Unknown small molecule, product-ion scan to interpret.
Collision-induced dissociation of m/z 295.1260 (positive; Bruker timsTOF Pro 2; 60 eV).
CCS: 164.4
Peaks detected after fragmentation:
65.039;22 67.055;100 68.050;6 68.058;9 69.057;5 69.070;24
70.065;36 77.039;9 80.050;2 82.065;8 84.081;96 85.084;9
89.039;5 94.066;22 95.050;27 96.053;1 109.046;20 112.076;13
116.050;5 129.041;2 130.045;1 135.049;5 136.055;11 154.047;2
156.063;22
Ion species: [M+H]+. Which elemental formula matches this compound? C15H16F2N2O2. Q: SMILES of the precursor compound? c12c(F)ccc(F)c1N(C(=O)C1CCCCC(=O)N1)CC2.
